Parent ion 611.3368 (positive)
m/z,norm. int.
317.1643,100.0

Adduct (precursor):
[2M+Na]+
Determine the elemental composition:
C16H23FN2O2
Which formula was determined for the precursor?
C32H46F2N4NaO4+
Which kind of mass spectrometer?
Bruker timsTOF Pro 2
Collision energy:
40 eV
CCS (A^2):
232.3
